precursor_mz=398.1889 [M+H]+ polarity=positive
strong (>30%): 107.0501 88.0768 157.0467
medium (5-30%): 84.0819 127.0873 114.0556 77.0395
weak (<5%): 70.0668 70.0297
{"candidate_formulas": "C20H29FNO4P (-0.5 ppm), C19H25F2N3O4 (+0.8 ppm), C15H29FN3O6P (+9.6 ppm); 84 CHNOPSFCl formulas within 10 ppm", "formula": "C19H25F2N3O4", "fragments": "157.0467 C8H7F2O+, 127.0873 C6H11N2O+, 114.0556 C5H8NO2+, 88.0768 C4H10NO+, 84.0819 C5H10N+, 70.0668 C4H8N+, 70.0297 C3H4NO+", "rdbe": "8", "smiles": "O=C(Cc1ccc(OC(F)F)cc1)N1CCC(NC(=O)N2CCOCC2)CC1", "instrument": "Bruker timsTOF Pro 2", "collision_energy": "60 eV", "ccs": "195.0"}
